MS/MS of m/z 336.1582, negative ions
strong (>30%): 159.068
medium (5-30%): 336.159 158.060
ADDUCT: [M-H]-
NEUTRAL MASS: 337.1651
FORMULA: C17H19N7O
FRAGMENTS: 159.068 C8H7N4-
SMILES: Cn1ncc2c1CCCC2NC(=O)Nc1ccc(-n2cccn2)nc1
INSTRUMENT: Bruker timsTOF Pro 2
COLLISION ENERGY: 20/40/60 eV combined
CCS: 191.8
